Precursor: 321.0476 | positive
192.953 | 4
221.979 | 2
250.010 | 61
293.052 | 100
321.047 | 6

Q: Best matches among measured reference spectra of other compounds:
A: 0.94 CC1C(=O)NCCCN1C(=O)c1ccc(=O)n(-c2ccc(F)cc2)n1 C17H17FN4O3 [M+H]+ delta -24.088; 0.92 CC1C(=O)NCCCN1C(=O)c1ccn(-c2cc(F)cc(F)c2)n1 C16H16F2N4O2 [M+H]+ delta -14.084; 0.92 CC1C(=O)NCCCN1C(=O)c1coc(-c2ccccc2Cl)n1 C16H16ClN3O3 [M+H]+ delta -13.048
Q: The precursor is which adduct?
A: [M+H]+
Q: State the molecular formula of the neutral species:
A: C12H14ClFN2O3S
Q: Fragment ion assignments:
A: 293.052 C11H15ClFN2O2S+, 250.010 C9H10ClFNO2S+, 192.953 C6H3ClFO2S+
Q: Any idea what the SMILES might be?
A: CC1C(=O)NCCCN1S(=O)(=O)c1cc(Cl)ccc1F
Q: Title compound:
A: 4-(5-chloro-2-fluorobenzenesulfonyl)-3-methyl-1,4-diazepan-2-one
Q: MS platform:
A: Bruker timsTOF Pro 2
Q: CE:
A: 20 eV
Q: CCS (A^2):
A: 166.2
